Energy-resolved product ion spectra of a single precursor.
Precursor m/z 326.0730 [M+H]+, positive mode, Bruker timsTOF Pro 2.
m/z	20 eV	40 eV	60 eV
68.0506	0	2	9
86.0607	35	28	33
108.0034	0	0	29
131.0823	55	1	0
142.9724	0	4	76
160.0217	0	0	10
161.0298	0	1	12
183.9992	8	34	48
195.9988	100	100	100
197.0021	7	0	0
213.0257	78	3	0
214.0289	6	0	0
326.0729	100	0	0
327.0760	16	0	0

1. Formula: C14H16ClN3O2S
2. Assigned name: N-[2-(5-chloro-1,3-benzothiazol-2-yl)ethyl]-4-hydroxypyrrolidine-2-carboxamide
3. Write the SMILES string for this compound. O=C(NCCc1nc2cc(Cl)ccc2s1)C1CC(O)CN1
